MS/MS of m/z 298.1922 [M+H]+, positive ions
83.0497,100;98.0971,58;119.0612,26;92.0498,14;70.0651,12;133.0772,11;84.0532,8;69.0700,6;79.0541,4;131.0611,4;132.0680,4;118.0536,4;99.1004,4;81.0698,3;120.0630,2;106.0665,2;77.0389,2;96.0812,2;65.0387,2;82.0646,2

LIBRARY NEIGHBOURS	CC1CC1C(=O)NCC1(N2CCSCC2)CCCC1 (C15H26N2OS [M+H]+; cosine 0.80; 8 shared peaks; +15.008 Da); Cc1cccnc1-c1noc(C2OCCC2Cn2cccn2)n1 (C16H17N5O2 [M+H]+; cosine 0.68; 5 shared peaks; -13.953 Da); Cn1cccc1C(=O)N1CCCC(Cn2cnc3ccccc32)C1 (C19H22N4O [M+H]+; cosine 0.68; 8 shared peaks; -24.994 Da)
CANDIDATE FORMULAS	C18H23N3O (+2.7 ppm), C17H28ClNO (-3.4 ppm), C12H25F2N3O3 (-5.0 ppm), C13H23F4N3 (+7.1 ppm), C11H20FN9 (+7.9 ppm); 14 CHNOPSFCl formulas within 10 ppm
FORMULA	C18H23N3O
FRAGMENTS	119.0612 C7H7N2+; 98.0971 C6H12N+; 92.0498 C6H6N+; 83.0497 C5H7O+; 70.0651 C4H8N+
SMILES	C1CCN(C(=O)C2CC2C)CC1Cn1cnc2ccccc21
INSTRUMENT	Bruker timsTOF Pro 2
COLLISION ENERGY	60 eV
CCS	173.5
